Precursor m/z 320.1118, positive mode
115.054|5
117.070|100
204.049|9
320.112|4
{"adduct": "[M+H]+", "candidate_formulas": "C15H12F3N5 (+0.1 ppm), C11H18ClN5O4 (-0.7 ppm), C14H19F2NO3S (-2.7 ppm); 25 CHNOPSFCl formulas within 5 ppm", "formula": "C15H12F3N5", "smiles": "FC(F)(F)c1cc(NCC2Cc3ccccc32)n2ncnc2n1", "instrument": "Orbitrap ID-X", "collision_energy": "NCE 30%"}
